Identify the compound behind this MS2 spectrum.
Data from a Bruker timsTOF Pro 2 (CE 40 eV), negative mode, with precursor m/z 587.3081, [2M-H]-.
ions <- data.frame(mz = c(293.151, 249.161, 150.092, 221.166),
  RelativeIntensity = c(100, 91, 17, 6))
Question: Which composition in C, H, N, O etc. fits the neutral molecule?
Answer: C15H22N2O4
Question: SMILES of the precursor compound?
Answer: O=C(O)C(NC(=O)c1cc(O)nc(CC(C)C)c1)C(C)C
